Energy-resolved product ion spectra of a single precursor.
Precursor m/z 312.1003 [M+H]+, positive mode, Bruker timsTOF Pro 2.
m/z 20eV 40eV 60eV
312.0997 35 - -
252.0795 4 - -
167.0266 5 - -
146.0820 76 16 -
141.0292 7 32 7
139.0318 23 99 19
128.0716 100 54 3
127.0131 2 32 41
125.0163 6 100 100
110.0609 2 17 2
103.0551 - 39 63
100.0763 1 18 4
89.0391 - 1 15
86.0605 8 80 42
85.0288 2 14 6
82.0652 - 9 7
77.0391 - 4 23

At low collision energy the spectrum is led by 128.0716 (C6H10NO2+); at high energy, 125.0163 (C7H6Cl+) takes over.
{"formula": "C15H18ClNO4", "smiles": "O=C(O)CC1CN(C(=O)CCc2ccc(Cl)cc2)CCO1"}
